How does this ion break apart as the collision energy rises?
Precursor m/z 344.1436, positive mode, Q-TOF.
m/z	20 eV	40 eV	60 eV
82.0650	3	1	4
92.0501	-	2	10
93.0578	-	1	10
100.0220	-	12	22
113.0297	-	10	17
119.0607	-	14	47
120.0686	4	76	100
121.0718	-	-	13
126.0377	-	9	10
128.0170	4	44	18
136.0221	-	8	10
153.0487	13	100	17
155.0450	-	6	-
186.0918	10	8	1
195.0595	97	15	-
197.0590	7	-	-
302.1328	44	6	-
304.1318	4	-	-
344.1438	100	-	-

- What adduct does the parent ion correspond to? [M+H]+
- Formula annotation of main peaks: 302.1328 C16H20N3OS+, 195.0595 C9H11N2OS+, 153.0487 C7H9N2S+, 100.0220 C4H6NS+, 93.0578 C6H7N+
- What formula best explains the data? C18H21N3O2S
- Inferred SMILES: CC(=O)N(c1nc(CN2c3ccccc3OCC2C)cs1)C1CC1
